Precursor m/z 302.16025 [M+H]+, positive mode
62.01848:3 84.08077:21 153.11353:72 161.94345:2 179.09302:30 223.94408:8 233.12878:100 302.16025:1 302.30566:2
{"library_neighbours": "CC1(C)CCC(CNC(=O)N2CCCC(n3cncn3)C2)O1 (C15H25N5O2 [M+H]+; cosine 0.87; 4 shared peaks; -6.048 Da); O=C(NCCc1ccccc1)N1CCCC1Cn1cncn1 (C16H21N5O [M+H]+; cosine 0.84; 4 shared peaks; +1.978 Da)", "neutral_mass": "301.1539", "candidate_formulas": "C15H27NOS2 (-1.4 ppm), C14H23NO6 (+1.4 ppm), C15H19N5O2 (-3.0 ppm), C7H21ClFN9O (-3.9 ppm), C9H24ClN5O4 (+4.3 ppm); 12 CHNOPSFCl formulas within 5 ppm", "formula": "C15H19N5O2", "smiles": "COc1cccc(NC(=O)N2CCCC2Cn2cncn2)c1", "instrument": "Orbitrap ID-X", "collision_energy": "NCE 20"}
